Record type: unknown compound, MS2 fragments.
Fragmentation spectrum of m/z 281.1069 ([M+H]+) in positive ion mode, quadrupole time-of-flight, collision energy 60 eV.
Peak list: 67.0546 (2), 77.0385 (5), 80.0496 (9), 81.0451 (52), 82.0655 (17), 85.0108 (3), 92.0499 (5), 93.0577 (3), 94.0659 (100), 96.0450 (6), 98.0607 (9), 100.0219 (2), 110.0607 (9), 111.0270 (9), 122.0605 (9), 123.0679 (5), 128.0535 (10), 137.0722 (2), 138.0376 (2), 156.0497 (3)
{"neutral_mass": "280.0994", "precursor_ion": "C12H17N4O2S+", "formula": "C12H16N4O2S", "smiles": "CC12CCC(=O)N1C(C(=O)NCc1cc[nH]n1)CS2"}
